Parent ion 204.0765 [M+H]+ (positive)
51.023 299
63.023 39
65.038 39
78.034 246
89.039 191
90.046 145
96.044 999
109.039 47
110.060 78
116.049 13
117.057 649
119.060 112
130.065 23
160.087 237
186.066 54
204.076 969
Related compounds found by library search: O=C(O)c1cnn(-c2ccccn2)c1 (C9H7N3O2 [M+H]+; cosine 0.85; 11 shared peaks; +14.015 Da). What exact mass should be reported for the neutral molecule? 203.0695. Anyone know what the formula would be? C10H9N3O2. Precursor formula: C10H10N3O2+. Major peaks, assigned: 186.066 C10H8N3O+; 160.087 C9H10N3+; 109.039 C5H5N2O+; 78.034 C5H4N+; 63.023 C5H3+. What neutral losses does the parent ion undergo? H2O (water) to 186.066, CO2 (carbon dioxide) to 160.087. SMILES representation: c1ccnc(-n2ncc(C(=O)O)c2C)c1. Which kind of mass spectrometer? Orbitrap ID-X, MSn scans merged into one pseudo-MS2. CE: NCE 20/40/45/60 merged.
